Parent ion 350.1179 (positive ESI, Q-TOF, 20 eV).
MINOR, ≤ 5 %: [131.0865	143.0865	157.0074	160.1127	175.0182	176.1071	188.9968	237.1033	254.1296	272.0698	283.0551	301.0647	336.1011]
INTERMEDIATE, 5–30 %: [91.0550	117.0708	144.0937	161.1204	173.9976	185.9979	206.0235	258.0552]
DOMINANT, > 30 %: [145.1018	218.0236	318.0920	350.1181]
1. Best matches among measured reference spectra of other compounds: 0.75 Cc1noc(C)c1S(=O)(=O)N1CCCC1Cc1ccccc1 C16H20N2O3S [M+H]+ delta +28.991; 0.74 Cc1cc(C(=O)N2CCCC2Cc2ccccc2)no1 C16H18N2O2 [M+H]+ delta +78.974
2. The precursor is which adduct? [M+H]+
3. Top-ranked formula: C16H19N3O4S
4. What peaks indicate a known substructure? 91.0550 = benzyl/tropylium
5. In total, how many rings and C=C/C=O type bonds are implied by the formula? 9
6. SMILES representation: COC(=O)c1cc(S(=O)(=O)N2CCCC(c3ccccc3)C2)[nH]n1
